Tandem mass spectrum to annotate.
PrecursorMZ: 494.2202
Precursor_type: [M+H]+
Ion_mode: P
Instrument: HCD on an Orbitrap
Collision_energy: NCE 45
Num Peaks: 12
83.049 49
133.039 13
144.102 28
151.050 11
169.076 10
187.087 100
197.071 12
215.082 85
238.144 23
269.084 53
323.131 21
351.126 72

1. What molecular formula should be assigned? C26H28FN5O4
2. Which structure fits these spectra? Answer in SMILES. O=C(C1CCN(c2ncccc2-c2nc(-c3cccc(F)c3)no2)CC1)N1CCC2(CC1)OCCO2
